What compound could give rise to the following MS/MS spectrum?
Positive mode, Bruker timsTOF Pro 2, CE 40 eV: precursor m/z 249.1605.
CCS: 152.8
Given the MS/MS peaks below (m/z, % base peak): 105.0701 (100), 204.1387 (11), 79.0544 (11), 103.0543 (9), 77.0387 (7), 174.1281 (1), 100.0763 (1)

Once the [M+H]+ adduct is accounted for, M = 249.1605 - 1.0073 = 248.1532 Da.
With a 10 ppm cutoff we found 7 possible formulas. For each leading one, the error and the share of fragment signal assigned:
C7H20N8S +0.2 ppm, 8%
C11H21FN2O3 -1.6 ppm, 10%
C14H20N2O2 +3.0 ppm, 100%
C7H17FN8O +9.2 ppm, 95%
Of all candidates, C14H20N2O2 explains the product ions best (+3.0 ppm, RDBE 6).
Major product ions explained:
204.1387 C13H18NO+, loss of formamide (or NH3 + CO) (CH3NO)
105.0701 C8H9+, loss of C6H12N2O2
103.0543 C8H7+, loss of C6H14N2O2
79.0544 C6H7+, loss of C8H14N2O2
77.0387 C6H5+, loss of C8H16N2O2; phenyl
Result: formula C14H20N2O2, SMILES CC1OCCN(CCc2ccccc2)C1C(N)=O
